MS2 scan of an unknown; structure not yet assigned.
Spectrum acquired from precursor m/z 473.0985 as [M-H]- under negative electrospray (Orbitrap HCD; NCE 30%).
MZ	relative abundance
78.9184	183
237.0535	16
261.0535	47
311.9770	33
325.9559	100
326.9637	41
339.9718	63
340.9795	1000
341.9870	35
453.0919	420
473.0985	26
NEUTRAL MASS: 474.1067
PRECURSOR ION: C22H23BrFN4O2-
FRAGMENTS: 453.0919 C22H22BrN4O2-, 341.9870 C15H9BrN3O2-, 340.9795 C15H8BrN3O2-, 339.9718 C15H7BrN3O2-, 326.9637 C14H6BrN3O2-, 325.9559 C14H5BrN3O2-, 311.9770 C14H7BrN3O-, 78.9184 Br-
NEUTRAL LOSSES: FH (hydrogen fluoride) to 453.0919
DIAGNOSTIC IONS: 78.9184 = bromide
FORMULA: C22H24BrFN4O2
RDBE: 12
NAME: Vandetanib
SMILES: COc1cc2c(Nc3ccc(Br)cc3F)ncnc2cc1OCC1CCN(C)CC1
